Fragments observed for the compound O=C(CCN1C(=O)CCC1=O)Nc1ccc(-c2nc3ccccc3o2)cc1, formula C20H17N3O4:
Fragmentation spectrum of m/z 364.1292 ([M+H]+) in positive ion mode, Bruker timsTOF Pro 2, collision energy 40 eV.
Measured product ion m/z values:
84.0451,"35"
100.0399,"25"
112.0399,"113"
126.0557,"129"
154.0509,"188"
211.0876,"999"
212.0794,"259"
213.0741,"20"
247.0878,"94"
265.0987,"251"
